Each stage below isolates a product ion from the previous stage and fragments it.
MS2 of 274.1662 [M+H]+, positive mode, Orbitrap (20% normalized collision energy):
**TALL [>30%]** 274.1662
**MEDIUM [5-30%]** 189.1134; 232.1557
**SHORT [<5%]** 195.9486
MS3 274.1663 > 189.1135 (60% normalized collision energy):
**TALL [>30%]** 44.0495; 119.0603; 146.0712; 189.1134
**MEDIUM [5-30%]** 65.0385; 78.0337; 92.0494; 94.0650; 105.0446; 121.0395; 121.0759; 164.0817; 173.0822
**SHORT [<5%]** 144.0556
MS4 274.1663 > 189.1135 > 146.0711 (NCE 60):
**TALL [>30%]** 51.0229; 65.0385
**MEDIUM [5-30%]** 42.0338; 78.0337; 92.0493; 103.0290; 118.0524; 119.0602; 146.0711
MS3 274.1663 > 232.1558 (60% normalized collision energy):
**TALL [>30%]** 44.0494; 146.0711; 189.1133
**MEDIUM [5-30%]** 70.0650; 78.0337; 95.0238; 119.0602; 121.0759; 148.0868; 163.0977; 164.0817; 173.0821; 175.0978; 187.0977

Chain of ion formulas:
C14H20N5O+ -(C4H7NO)-> C10H13N4+ -(C2H5N)-> C8H8N3+
C14H20N5O+ -(C2H2O)-> C12H18N5+
Formula: C14H19N5O
Smiles: CC(=O)N1CCN(c2ncnc3[nH]c(C)c(C)c23)CC1
